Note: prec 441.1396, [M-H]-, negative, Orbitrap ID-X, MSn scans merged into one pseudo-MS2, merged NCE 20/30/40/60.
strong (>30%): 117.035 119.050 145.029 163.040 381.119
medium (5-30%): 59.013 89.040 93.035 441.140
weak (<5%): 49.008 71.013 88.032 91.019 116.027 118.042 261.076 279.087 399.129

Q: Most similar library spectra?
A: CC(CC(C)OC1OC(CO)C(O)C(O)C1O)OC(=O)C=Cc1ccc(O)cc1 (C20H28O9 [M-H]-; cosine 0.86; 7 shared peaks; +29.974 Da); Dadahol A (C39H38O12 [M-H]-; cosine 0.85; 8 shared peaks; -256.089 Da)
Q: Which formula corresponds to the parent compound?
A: C20H26O11
Q: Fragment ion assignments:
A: 145.029 C9H5O2-; 119.050 C8H7O-; 117.035 C8H5O-
Q: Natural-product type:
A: Shikimates and Phenylpropanoids; Phenylpropanoids (C6-C3)
Q: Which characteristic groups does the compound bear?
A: ester; phenol; alcohol; glycoside; benzene ring
Q: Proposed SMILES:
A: CC(=O)OCC(COC1OC(CO)C(O)C(O)C1O)OC(=O)C=Cc1ccc(O)cc1
Q: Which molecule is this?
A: Regaloside I
Q: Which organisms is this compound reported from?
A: Lilium auratum
